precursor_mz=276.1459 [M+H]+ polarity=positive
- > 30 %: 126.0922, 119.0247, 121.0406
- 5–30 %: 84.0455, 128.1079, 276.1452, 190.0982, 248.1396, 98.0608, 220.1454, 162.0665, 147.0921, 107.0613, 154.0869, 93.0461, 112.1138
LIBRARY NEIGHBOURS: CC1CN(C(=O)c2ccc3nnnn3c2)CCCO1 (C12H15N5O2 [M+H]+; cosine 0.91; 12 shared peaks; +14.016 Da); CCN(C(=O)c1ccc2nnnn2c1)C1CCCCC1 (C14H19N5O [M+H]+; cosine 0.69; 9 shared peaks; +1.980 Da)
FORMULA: C13H17N5O2
SMILES: CCC1CN(C(=O)c2ccc3nnnn3c2)CCCO1
INSTRUMENT: Bruker timsTOF Pro 2
COLLISION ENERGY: 20 eV
CCS: 166.8
